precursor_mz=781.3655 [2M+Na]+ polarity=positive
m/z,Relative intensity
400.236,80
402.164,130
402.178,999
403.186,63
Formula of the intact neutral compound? C22H25N3O3. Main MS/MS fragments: 402.178 C22H25N3NaO3+. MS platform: Bruker timsTOF Pro 2. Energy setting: 20 eV. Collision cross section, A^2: 281.2.
